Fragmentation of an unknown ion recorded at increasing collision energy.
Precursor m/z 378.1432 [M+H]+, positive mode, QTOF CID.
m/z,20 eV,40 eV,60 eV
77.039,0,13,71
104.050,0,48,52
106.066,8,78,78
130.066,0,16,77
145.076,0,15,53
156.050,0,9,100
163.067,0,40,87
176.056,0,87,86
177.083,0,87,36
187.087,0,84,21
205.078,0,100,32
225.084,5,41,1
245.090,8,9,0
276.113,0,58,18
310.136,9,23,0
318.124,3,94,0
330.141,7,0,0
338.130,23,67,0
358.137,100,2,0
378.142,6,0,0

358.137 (C19H18F2N3O2+) rules the low-energy spectrum, and 156.050 (C7H6F2N2+) rules the high-energy one.
{"fragments": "358.137 C19H18F2N3O2+, 338.130 C19H17FN3O2+, 318.124 C19H16N3O2+, 276.113 C17H14N3O+, 205.078 C11H10FN2O+, 187.087 C11H11N2O+, 176.056 C7H7F3N2+, 156.050 C7H6F2N2+", "formula": "C19H18F3N3O2", "smiles": "CC(=O)Nc1ccc(NC2CCN(c3ccccc3)C2=O)c(C(F)(F)F)c1"}
